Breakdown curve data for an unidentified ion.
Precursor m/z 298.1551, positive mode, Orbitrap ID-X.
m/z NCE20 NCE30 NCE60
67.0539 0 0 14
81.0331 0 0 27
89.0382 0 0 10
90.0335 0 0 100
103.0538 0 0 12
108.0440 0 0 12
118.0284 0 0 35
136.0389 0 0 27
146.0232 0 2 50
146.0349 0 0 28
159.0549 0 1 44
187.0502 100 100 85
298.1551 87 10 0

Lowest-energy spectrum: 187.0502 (C10H7N2O2+) on top. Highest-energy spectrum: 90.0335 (C6H4N+) on top.
Question: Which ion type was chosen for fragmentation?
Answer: [M+H]+
Question: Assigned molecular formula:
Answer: C17H19N3O2
Question: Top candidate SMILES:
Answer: c1cc(C(=O)N2CCC(C3CC3)C2)ccc1-c1nnc(C)o1
